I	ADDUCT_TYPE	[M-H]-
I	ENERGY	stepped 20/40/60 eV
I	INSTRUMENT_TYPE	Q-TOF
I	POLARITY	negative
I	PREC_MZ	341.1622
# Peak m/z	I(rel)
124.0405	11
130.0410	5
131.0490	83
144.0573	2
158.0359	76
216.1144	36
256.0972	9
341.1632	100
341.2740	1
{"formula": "C18H22N4O3", "groups": "amide, benzene ring", "name": "N-[4-(5-tert-butyl-1,2,4-oxadiazol-3-yl)phenyl]-2-(cyclopropylformamido)acetamide", "smiles": "c1(-c2ccc(NC(=O)CNC(=O)C3CC3)cc2)noc(C(C)(C)C)n1"}
